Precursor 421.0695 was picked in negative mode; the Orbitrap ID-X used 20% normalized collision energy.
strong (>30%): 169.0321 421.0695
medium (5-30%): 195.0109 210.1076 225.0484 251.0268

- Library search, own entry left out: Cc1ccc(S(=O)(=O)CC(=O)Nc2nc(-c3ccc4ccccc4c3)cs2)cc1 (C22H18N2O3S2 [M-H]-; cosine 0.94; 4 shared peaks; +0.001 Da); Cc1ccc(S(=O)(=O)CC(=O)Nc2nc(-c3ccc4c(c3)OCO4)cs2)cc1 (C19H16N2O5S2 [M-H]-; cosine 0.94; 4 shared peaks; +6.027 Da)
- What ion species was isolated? [M-H]-
- If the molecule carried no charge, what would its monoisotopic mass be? 422.0776
- MolecularFormula: C18H23BrN4OS
- Assigned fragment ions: 210.1076 C10H16N3S-; 169.0321 C6H7N3OS-
- Identify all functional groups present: amide, thioether, benzene ring, aryl bromide
- Proposed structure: CCn1c(SCC(=O)Nc2ccc(Br)cc2)nnc1C1CCCCC1
